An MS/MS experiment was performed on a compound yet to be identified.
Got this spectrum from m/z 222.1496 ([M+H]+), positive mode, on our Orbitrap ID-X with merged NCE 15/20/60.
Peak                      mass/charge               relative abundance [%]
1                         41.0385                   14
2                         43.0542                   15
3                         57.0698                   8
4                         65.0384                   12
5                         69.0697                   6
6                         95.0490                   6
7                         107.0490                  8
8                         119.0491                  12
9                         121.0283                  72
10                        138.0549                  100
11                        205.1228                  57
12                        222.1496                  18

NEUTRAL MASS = 221.1416
PRECURSOR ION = C13H20NO2+
FRAGMENTS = 205.1228 C13H17O2+; 138.0549 C7H8NO2+; 121.0283 C7H5O2+
NEUTRAL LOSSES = H3N (ammonia) to 205.1228
DIAGNOSTIC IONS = 57.0698 = butyl cation
FORMULA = C13H19NO2
RDBE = 5
CLASS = Benzenoids > Phenol ethers
GROUPS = amide, benzene ring
NAME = exalamide
SMILES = CCCCCCOc1ccccc1C(N)=O
